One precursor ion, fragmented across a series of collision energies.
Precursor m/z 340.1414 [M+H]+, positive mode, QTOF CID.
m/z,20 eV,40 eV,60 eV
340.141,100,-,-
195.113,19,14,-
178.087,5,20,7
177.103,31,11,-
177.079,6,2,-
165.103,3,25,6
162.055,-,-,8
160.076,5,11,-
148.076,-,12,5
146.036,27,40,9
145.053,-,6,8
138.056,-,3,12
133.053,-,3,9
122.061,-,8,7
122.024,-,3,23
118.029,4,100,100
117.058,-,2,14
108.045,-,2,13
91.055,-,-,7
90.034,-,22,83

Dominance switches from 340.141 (C17H18N5O3+) to 118.029 (C7H4NO+) across the collision energy range.
{"formula": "C17H17N5O3", "name": "N-[(2R,3S)-2-(6-methoxypyridin-3-yl)oxolan-3-yl]-1H-1,2,3-benzotriazole-5-carboxamide", "smiles": "COc1ccc(C2OCCC2NC(=O)c2ccc3[nH]nnc3c2)cn1"}
